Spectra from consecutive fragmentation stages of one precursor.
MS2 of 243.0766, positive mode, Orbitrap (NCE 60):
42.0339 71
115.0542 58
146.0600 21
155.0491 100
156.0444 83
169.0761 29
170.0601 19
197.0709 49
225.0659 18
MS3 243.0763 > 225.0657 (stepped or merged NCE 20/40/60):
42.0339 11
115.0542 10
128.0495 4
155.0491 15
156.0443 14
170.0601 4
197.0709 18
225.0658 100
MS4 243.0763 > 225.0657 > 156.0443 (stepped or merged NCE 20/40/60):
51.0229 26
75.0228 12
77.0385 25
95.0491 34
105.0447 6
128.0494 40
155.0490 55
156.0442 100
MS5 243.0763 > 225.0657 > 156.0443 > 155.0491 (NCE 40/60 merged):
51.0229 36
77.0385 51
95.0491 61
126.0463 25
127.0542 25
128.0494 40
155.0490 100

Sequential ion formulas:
C13H11N2O3+ -(H2O)-> C13H9N2O2+
Anyone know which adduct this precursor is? [M+H]+
What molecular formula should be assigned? C13H10N2O3
SMILES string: C(=O)(O)c1cn(C)nc1-c1coc2ccccc12
